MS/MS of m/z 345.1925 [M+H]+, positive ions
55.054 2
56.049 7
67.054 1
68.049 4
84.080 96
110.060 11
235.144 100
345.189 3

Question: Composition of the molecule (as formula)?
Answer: C18H24N4O3
Question: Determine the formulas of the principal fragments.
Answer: 235.144 C13H19N2O2+; 110.060 C6H8NO+; 84.080 C5H10N+; 68.049 C4H6N+; 56.049 C3H6N+
Question: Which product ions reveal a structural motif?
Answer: 84.080 = tetrahydropyridinium (piperidine type)
Question: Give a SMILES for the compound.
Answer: C(=O)(CCc1c(C)noc1C)N1CCCC(Oc2ccc(C)nn2)C1
Question: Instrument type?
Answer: Orbitrap ID-X
Question: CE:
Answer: NCE 15/20/60 merged
